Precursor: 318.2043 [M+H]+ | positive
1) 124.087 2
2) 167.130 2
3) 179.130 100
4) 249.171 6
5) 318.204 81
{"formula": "C15H23N7O", "precursor_ion": "C15H24N7O+", "fragments": "249.171 C13H21N4O+, 179.130 C9H15N4+", "smiles": "Cc1cc(NC(=O)CN2CCCC(Cn3cncn3)C2)n(C)n1", "instrument": "Bruker timsTOF Pro 2", "collision_energy": "20 eV", "ccs": "178.2"}
